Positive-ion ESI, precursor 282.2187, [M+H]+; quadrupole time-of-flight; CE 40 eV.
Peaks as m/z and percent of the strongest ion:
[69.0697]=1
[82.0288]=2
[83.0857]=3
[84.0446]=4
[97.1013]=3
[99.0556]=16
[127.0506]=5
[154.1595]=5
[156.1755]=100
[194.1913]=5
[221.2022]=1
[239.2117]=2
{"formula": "C15H27N3O2", "smiles": "CCC1(CC)CCCN(C(=O)C2(NC(N)=O)CC2)CC1"}
